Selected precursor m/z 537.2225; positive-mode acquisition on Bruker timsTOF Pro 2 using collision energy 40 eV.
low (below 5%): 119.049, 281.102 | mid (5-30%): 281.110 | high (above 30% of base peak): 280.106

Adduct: [2M+Na]+
Formula: C14H15N3O2
Rdbe: 9
Smiles: Cc1ccccc1C(=O)NC1(c2ncon2)CCC1
